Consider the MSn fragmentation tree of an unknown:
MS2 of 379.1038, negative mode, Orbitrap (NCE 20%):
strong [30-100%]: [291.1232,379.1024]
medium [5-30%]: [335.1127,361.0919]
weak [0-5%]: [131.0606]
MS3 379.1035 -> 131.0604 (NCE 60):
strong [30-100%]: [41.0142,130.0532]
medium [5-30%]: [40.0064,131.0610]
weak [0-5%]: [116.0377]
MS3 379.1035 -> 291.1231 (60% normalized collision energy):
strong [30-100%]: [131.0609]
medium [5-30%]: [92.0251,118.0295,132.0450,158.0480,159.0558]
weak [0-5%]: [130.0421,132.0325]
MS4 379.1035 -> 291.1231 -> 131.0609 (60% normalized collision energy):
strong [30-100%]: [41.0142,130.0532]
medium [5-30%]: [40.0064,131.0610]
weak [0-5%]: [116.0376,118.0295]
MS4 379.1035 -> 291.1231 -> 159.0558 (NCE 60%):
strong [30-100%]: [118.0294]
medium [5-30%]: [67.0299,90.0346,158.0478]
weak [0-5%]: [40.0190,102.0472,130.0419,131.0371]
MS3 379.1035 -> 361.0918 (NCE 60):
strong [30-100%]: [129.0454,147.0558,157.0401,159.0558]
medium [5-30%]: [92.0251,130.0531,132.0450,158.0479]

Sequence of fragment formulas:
C19H15N4O5- -(C2O4)-> C17H15N4O-
C19H15N4O5- -(H2O)-> C19H13N4O4-
{"adduct": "[M-H]-", "formula": "C19H16N4O5", "smiles": "c1cc(O)c(C(=O)O)cc1Nc1ccnc(Nc2ccc(CC(=O)O)cc2)n1"}
